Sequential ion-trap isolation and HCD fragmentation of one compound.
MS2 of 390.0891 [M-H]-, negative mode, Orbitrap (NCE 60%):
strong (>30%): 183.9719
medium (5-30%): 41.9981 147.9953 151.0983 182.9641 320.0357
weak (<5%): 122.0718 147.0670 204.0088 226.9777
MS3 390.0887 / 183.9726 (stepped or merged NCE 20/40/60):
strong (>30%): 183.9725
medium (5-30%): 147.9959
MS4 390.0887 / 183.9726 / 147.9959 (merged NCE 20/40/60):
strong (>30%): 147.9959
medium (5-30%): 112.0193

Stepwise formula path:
C18H18Cl2N5O-, minus C10H14N4O gives C8H4Cl2N-, minus ClH gives C8H3ClN-
- Best-fit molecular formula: C18H19Cl2N5O
- Report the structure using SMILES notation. CCn1cnnc1C1CCN(C(=O)c2cc3c(Cl)c(Cl)ccc3[nH]2)CC1
- Title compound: 4,5-dichloro-2-[4-(4-ethyl-4H-1,2,4-triazol-3-yl)piperidine-1-carbonyl]-1H-indole
